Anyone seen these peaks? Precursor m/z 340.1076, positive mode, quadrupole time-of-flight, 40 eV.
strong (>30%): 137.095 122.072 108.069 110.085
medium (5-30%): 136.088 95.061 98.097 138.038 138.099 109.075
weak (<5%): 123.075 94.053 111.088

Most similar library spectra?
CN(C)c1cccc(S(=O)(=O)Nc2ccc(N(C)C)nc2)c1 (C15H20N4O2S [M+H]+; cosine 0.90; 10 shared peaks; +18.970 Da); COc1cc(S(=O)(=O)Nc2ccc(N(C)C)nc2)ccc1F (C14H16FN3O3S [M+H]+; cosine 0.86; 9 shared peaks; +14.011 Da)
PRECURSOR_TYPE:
[M+H]+
Possible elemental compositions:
C13H17N5O4S (+0.6 ppm), C15H18ClF4NO (-2.9 ppm), C13H14FN5O5 (+7.2 ppm), C15H21ClF3NS (-9.5 ppm); 71 CHNOPSFCl formulas within 10 ppm
Molecular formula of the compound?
C13H17N5O4S
Q: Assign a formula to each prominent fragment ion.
136.088 C7H10N3+; 122.072 C6H8N3+; 108.069 C6H8N2+
Functional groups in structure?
sulfonamide; pyridine; pyrimidine
In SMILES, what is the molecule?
CN(C)c1ccc(NS(=O)(=O)c2cn(C)c(=O)n(C)c2=O)cn1
